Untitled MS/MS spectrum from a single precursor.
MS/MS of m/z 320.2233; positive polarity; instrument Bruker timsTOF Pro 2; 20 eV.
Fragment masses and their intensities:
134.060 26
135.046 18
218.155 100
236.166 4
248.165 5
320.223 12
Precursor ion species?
[M+H]+
Monoisotopic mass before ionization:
319.2147
Formula, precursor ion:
C19H30NO3+
Assign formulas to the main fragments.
248.165 C15H22NO2+, 236.166 C14H22NO2+, 218.155 C14H20NO+, 135.046 C8H7O2+, 134.060 C8H8NO+
Assign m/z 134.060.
C8H8NO+
Interpret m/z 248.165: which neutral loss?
C4H8O
Give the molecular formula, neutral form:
C19H29NO3
Total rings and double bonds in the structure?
6
Which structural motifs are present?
amide, benzene ring
State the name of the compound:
N-(3,3-dimethylbutan-2-yl)-2-[(oxan-4-yloxy)methyl]benzamide
Deduced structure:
CC(NC(=O)c1ccccc1COC1CCOCC1)C(C)(C)C
